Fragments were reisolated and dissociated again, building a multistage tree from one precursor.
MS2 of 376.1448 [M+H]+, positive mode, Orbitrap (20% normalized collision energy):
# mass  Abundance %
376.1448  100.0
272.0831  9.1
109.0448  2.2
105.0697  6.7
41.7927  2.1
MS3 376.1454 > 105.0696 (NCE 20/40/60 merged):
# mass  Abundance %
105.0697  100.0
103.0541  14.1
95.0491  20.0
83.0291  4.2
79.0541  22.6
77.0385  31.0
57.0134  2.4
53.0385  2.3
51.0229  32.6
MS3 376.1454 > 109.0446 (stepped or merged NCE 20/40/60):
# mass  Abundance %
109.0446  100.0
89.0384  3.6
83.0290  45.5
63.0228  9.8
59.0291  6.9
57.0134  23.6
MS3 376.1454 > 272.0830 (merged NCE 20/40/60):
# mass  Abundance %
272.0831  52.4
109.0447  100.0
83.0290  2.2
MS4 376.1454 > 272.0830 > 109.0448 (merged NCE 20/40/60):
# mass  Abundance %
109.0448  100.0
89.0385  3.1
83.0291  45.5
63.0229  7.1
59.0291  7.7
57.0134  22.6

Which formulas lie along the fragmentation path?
C22H19FN3O2+ -(C14H10FN3O2)-> C8H9+
C22H19FN3O2+ -(C15H13N3O2)-> C7H6F+
C22H19FN3O2+ -(C8H8)-> C14H11FN3O2+ -(C7H5N3O2)-> C7H6F+
Question: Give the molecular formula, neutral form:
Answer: C22H18FN3O2
Question: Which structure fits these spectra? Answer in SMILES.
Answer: O=c1c2ncccc2n(Cc2ccccc2F)c(=O)n1CCc1ccccc1
